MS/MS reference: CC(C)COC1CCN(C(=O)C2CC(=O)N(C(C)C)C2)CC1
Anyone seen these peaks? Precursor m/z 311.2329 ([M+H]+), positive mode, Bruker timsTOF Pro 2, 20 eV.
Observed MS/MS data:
(72.081 23) C4H10N+; (166.087 3) C9H12NO2+; (195.114 13) C10H15N2O2+; (237.160 19) C13H21N2O2+; (240.160 100) C13H22NO3+; (269.186 14) C14H25N2O3+; (311.233 90) C17H31N2O3+
